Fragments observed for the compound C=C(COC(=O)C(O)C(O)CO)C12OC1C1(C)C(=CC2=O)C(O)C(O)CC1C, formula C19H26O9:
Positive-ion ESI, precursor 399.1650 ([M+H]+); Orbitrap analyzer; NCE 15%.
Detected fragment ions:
- dominant, over 30%: 245.1174 [C15H17O3+]
- intermediate, 5 to 30%: 147.0803 [C10H11O+]; 173.0963 [C12H13O+]; 199.1120 [C14H15O+]; 217.1225 [C14H17O2+]; 227.1069 [C15H15O2+]; 263.1278 [C15H19O4+]
- minor, up to 5%: 99.0438 [C5H7O2+]; 117.0542 [C5H9O3+]; 171.1169; 399.1672 [C19H27O9+]
